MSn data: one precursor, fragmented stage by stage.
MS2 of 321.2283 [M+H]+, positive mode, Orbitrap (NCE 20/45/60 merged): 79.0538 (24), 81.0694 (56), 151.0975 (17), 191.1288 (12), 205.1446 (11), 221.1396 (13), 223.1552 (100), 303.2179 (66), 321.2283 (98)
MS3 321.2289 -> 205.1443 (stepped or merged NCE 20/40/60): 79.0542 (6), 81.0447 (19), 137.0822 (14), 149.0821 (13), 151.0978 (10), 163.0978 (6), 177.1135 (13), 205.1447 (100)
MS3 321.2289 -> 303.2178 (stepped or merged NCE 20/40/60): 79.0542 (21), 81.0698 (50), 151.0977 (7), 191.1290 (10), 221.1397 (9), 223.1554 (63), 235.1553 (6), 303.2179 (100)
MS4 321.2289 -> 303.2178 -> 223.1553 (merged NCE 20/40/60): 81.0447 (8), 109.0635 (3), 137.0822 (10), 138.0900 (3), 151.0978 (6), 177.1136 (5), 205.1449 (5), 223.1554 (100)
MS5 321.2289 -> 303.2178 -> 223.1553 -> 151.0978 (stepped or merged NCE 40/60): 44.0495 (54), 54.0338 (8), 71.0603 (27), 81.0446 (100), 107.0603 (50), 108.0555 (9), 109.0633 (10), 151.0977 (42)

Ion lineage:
C17H29N4O2+ -(C6H12O2)-> C11H17N4+
C17H29N4O2+ -(H2O)-> C17H27N4O+ -(C6H8)-> C11H19N4O+ -(C4H8O)-> C7H11N4+
{"formula": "C17H28N4O2", "smiles": "N(C)(CC1(O)CCCC1)c1cc(N2CCCC(CO)C2)ncn1"}
